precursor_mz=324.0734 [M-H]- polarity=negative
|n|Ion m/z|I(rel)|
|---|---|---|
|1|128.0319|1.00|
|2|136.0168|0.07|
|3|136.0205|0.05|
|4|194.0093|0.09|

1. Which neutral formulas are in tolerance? C13H13F2N5OS (-0.6 ppm), C10H12ClN9O2 (+1.3 ppm), C14H15NO8 (+2.8 ppm); 65 CHNOPSFCl formulas within 10 ppm
2. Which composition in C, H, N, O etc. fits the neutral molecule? C13H13F2N5OS
3. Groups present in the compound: amide; thioether; benzene ring; aryl fluoride
4. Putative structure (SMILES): O=C(CSCc1nnnn1C1CC1)Nc1ccc(F)cc1F
5. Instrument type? Bruker timsTOF Pro 2
6. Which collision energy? 40 eV
7. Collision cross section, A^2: 165.5
